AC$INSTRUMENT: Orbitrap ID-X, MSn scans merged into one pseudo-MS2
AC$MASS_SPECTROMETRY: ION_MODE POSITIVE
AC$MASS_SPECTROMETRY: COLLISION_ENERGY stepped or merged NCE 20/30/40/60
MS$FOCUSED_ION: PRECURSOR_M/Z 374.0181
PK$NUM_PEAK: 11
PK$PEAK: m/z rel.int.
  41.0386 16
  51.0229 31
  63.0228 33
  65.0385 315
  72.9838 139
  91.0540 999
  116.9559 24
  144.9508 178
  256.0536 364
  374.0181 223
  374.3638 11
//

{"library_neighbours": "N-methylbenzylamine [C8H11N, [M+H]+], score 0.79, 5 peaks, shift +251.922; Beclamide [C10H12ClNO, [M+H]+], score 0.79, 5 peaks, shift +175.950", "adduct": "[M+H]+", "formula": "C17H12ClN3OS2", "diagnostic_ions": "91.0540 = benzyl/tropylium", "smiles": "c1cccc(CNc2sc(C(=O)c3ccc(Cl)s3)c(N)c2C#N)c1"}
